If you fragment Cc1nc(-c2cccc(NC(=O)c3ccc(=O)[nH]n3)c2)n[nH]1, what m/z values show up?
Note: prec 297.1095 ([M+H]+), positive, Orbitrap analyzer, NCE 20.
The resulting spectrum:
strong (>30%): 175.0979 [C9H11N4+] 297.1096 [C14H13N6O2+]
medium (5-30%): 201.0772 [C10H9N4O+] 279.0991 [C14H11N6O+]
weak (<5%): 123.0189 [C5H3N2O2+] 141.0294
